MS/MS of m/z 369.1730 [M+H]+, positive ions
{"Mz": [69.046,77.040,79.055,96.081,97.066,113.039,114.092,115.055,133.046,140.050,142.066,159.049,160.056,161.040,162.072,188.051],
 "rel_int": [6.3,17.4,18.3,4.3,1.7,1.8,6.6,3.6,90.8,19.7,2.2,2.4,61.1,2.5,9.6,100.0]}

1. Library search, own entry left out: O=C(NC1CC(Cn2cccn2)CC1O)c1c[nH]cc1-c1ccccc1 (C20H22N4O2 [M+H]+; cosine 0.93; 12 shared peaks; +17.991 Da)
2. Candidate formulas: C20H21FN4O2 (+2.4 ppm), C16H30Cl2N2O3 (+6.5 ppm), C23H28S2 (+6.7 ppm); 72 CHNOPSFCl formulas within 10 ppm
3. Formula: C20H21FN4O2
4. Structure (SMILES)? N(C(=O)c1c[nH]cc1-c1ccccc1F)C1CC(Cn2cccn2)CC1O
5. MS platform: Bruker timsTOF Pro 2
6. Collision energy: 60 eV
7. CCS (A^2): 182.9
